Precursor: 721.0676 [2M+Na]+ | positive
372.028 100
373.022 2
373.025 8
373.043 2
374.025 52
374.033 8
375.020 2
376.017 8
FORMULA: C16H13Cl2N3O2
PRECURSOR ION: C32H26Cl4N6NaO4+
INSTRUMENT: Bruker timsTOF Pro 2
COLLISION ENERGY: 20 eV
